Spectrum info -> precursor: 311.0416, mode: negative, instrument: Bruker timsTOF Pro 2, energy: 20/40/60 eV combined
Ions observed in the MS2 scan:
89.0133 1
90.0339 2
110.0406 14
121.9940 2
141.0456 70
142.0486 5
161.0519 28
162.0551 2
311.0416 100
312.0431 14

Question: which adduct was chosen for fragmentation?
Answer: [M-H]-
Question: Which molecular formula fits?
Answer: C15H9FN4OS
Question: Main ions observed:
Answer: 161.0519 C9H6FN2-, 141.0456 C9H5N2-
Question: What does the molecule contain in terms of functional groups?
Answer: amide, nitrile, benzene ring, thiophene, pyrazole, aryl fluoride
Question: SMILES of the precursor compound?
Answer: N#Cc1ccsc1NC(=O)c1ccn(-c2ccccc2F)n1
